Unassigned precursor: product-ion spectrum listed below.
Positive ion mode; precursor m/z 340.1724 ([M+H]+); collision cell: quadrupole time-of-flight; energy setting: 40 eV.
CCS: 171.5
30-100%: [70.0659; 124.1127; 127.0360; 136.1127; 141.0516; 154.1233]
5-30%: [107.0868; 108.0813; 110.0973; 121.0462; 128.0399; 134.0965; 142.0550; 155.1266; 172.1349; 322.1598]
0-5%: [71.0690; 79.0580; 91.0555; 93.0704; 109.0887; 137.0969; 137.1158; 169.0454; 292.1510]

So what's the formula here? C18H23F2NO3. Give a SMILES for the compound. O=C(CCc1ccc(F)cc1F)N1CCCC1C1COCCC1O.
